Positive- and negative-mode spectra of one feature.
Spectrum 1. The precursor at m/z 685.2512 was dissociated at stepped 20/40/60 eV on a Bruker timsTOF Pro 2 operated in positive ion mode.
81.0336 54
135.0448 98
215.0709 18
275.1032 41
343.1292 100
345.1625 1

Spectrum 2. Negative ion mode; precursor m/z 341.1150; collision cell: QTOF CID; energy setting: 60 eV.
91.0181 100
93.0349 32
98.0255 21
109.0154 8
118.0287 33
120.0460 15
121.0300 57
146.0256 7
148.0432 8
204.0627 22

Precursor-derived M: 342.1220 from 685.2512 as [2M+H]+; 342.1223 from 341.1150 as [M-H]-.
- Give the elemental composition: C18H18N2O5
- Give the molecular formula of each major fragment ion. from the [2M+H]+ precursor, 343.1292 C18H19N2O5+, 275.1032 C14H15N2O4+, 215.0709 C13H11O3+, 135.0448 C8H7O2+, 81.0336 C5H5O+
- What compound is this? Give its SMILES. O=C(NCc1ccc2c(c1)OCO2)C1CC(=O)N(Cc2ccco2)C1
- What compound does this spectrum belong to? N-[(1,3-dioxaindan-5-yl)methyl]-1-[(furan-2-yl)methyl]-5-oxopyrrolidine-3-carboxamide
